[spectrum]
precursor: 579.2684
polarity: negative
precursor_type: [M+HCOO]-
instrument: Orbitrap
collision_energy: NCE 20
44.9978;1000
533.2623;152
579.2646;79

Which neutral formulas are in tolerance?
C27H34N8O4 (-0.2 ppm), C25H43ClN2O8 (-1.1 ppm), C30H38F4N2S (+1.9 ppm), C18H42N6O10S (+3.5 ppm), C20H39FN10O2S2 (+3.6 ppm); 144 CHNOPSFCl formulas within 5 ppm
Chemical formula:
C27H34N8O4
In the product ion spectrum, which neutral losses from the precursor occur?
CH2O2 (formic acid from the adduct) to 533.2623
Top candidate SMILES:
COC(=O)c1cc(CN2CCN(C(=N)N)CC2)cc(C(=O)N2CCN(C(=O)c3ccc(C(=N)N)cc3)CC2)c1
